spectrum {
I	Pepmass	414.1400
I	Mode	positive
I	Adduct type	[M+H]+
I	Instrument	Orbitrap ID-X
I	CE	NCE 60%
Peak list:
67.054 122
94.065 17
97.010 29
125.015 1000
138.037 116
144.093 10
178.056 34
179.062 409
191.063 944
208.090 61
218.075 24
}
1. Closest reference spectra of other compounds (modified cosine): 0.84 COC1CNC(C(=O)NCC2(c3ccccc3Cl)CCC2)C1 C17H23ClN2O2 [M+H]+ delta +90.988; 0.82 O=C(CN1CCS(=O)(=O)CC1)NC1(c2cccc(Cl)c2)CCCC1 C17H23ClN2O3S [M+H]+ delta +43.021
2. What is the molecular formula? C22H24ClN3OS
3. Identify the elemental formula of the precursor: C22H25ClN3OS+
4. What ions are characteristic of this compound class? 125.015 = chlorobenzyl
5. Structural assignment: Cn1cc(-c2cccs2)nc1CCNC(=O)C1(c2ccc(Cl)cc2)CCCC1
